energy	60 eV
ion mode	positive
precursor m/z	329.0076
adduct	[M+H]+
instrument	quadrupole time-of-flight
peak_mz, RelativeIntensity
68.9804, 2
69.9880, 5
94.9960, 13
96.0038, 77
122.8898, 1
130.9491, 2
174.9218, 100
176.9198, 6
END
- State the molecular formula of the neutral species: C11H13BrN4OS
- What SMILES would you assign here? CC(=O)N(C)Cc1cn(Cc2ccc(Br)s2)nn1
